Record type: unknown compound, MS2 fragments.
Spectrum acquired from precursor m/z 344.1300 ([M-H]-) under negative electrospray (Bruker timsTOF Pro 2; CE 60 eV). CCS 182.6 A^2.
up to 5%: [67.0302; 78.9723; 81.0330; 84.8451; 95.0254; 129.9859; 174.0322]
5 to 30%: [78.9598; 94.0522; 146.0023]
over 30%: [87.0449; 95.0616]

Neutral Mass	345.1358
Precursor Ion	C14H22N3O5S-
Formula	C14H23N3O5S
Rdbe	5
Groups	carboxylic acid; alcohol; sulfonamide; piperidine; imidazole
Smiles	CCn1cnc(S(=O)(=O)N2CCC(O)(C(C)(C)C(=O)O)CC2)c1
Name	2-{1-[(1-ethyl-1H-imidazol-4-yl)sulfonyl]-4-hydroxypiperidin-4-yl}-2-methylpropanoic acid
